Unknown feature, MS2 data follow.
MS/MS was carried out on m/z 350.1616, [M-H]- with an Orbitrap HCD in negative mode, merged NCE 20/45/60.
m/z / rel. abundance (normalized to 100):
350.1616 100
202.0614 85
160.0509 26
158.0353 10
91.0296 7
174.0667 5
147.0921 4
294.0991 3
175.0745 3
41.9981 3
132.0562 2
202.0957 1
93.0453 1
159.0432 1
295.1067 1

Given [M-H]-, one obtains M = 350.1616 + 1.0073 = 351.1689 Da.
Neutral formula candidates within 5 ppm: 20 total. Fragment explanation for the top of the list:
C14H22ClN9 +0.6 ppm, 14%
C19H21N5O2 -1.8 ppm, 99%
C10H23FN9O2P -2.2 ppm, 19%
C11H23ClFN9O -2.7 ppm, 71%
Best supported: C19H21N5O2, mass error -1.8 ppm, RDBE 12.
Explained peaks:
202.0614 C10H8N3O2-, loss of C9H12N2
174.0667 C9H8N3O-, loss of C10H12N2O
160.0509 C8H6N3O-, loss of C11H14N2O
158.0353 C8H4N3O-, loss of C11H16N2O
91.0296 C5H3N2-, loss of C14H17N3O2
Pieces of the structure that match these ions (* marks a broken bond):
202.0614 *C(=O)Nc1n[nH]c(-c2ccc(C)o2)c1C
174.0667 *Nc1n[nH]c(-c2ccc(C)o2)c1C
91.0296 *Nc1ccc(*)cn1
Annotated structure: 6-[(cyclopropylmethyl)amino]-N-[4-methyl-3-(5-methylfuran-2-yl)-1H-pyrazol-5-yl]pyridine-3-carboxamide (C19H21N5O2), Cc1ccc(-c2[nH]nc(NC(=O)c3ccc(NCC4CC4)nc3)c2C)o1
